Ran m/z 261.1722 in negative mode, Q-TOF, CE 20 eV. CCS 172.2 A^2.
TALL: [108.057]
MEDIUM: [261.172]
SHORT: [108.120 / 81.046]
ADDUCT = [M-H]-
NEUTRAL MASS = 262.1794
FORMULA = C14H22N4O
FRAGMENTS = 108.057 C5H6N3-, 81.046 C4H5N2-
GROUPS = urea, pyrimidine
SMILES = Cc1ncc(NC(=O)NCC2CCCCCC2)cn1
